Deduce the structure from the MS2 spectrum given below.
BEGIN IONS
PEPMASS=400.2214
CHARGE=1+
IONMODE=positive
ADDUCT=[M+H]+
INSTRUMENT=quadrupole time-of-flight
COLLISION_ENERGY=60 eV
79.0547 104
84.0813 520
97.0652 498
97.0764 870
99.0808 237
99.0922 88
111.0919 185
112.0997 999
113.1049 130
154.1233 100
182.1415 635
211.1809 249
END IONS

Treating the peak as [M+H]+ leaves a neutral of 400.2214 - 1.0073 = 399.2141 Da.
formula_candidates=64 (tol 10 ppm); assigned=C20H28F3N3O2; error=+1.9 ppm; rdbe=7
Sub-formulas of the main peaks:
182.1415 C10H18N2O+, loss of C10H11F3NO
112.0997 C6H12N2+, loss of C14H17F3NO2
97.0764 C5H9N2+, loss of C15H20F3NO2
97.0652 C6H9O+, loss of C14H20F3N3O
84.0813 C5H10N+, loss of C15H19F3N2O2
Which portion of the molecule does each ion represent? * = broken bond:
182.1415 *N1CCN(CC2CCOCC2)CC1
112.0997 *C(C)N1CCN(*)CC1
97.0764 *CN1CCN(*)CC1
97.0652 *CC1CCOCC1
Record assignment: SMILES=CC(C(=O)Nc1ccccc1C(F)(F)F)N1CCN(CC2CCOCC2)CC1; formula=C20H28F3N3O2
